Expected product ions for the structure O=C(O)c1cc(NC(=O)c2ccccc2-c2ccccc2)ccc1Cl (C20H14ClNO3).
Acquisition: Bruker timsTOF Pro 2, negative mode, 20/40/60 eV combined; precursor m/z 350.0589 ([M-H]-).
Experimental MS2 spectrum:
116.0151,5%[C7H2NO-] 270.0921,100%[C19H12NO-] 306.0705,15%[C19H13ClNO-] 350.0599,32%[C20H13ClNO3-].
